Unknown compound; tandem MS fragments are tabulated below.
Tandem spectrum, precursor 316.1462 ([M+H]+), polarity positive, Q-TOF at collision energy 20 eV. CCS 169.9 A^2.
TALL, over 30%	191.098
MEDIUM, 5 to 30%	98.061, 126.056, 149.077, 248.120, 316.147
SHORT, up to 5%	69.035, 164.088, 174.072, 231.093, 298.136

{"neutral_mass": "315.1383", "precursor_ion": "C17H19FN3O2+", "fragments": "248.120 C13H15FN3O+, 231.093 C13H12FN2O+, 191.098 C11H12FN2+, 149.077 C10H10F+, 98.061 C5H8NO+", "formula": "C17H18FN3O2", "rdbe": "10", "groups": "amide, benzene ring, aryl fluoride", "smiles": "Cc1ccc(F)cc1C1(c2noc(CNC(=O)C3CC3)n2)CC1"}
